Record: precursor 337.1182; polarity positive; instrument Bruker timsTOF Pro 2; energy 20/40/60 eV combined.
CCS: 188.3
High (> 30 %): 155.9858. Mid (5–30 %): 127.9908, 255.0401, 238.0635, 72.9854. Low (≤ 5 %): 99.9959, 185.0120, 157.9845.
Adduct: [M+H]+
Formula: C14H17ClN6O2
Smiles: O=C(NCc1nnn[nH]1)c1cnc(OC2CCCCC2)c(Cl)c1
